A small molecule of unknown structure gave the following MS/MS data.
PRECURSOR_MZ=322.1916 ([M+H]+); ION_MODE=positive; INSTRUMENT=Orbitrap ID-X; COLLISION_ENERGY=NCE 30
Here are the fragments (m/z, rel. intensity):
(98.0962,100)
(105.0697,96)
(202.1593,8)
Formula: C20H23N3O
Smiles: CC(c1ccccc1)N1CCC(COc2cc(C#N)ccn2)CC1
